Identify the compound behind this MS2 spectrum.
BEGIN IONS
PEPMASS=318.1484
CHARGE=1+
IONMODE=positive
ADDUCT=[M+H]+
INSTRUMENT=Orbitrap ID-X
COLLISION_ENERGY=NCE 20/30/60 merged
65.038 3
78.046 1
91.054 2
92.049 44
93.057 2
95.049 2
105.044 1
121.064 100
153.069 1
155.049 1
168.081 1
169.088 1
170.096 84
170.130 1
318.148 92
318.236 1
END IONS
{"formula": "C21H19NO2", "smiles": "COc1ccc(CC(=O)N(c2ccccc2)c2ccccc2)cc1"}
